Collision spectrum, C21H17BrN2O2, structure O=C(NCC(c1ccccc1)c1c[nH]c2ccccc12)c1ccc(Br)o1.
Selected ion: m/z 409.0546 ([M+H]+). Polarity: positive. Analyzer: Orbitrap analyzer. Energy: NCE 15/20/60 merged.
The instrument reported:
+++ >30%: 103.0538 / 172.9229 / 220.1121 / 291.9969 | ++ 5-30%: 105.0695 / 106.0729 / 142.0648 / 205.0882 | + <5%: 116.9331 / 117.0695 / 145.0644
